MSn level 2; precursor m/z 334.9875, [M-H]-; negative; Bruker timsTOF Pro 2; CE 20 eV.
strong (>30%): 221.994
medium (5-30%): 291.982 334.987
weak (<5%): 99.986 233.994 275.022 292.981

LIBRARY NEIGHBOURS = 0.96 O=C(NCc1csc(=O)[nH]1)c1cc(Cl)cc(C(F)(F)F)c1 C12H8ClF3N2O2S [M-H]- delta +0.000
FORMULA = C12H8ClF3N2O2S
FRAGMENTS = 221.994 C8H4ClF3NO-
SMILES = O=C(NCc1csc(=O)[nH]1)c1ccc(Cl)c(C(F)(F)F)c1
NAME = 4-chloro-N-[(2-oxo-2,3-dihydro-1,3-thiazol-4-yl)methyl]-3-(trifluoromethyl)benzamide
